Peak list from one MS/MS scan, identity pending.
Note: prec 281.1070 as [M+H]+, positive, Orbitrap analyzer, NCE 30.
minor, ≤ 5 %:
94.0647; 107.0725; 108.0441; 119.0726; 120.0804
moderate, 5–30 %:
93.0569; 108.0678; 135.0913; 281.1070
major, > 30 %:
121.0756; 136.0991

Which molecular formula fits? C12H16N4O2S. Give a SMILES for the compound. CCN(c1cccnc1C)S(=O)(=O)c1ccnn1C.
